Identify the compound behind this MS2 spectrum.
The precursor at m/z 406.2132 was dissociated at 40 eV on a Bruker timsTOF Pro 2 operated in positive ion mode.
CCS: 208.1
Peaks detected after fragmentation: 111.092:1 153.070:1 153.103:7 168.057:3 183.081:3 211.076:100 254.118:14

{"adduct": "[M+H]+", "neutral_mass": "405.2052", "precursor_ion": "C24H28N3O3+", "fragments": "254.118 C16H16NO2+; 211.076 C14H11O2+; 153.103 C8H13N2O+", "formula": "C24H27N3O3", "rdbe": "13", "groups": "amide; methoxy; benzene ring; morpholine; pyrazole", "name": "4-{6-methoxy-[1,1'-biphenyl]-3-carbonyl}-3-(1,3,5-trimethyl-1H-pyrazol-4-yl)morpholine", "smiles": "COc1ccc(C(=O)N2CCOCC2c2c(C)nn(C)c2C)cc1-c1ccccc1"}
